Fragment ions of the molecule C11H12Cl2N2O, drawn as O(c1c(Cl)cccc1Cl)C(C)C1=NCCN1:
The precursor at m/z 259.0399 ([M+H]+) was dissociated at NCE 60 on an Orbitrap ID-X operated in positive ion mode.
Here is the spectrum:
strong (>30%): 97.0763 [C5H9N2+] 98.0841 [C5H10N2+]
weak (<5%): 69.0574 [C4H7N+] 70.0527 [C3H6N2+]
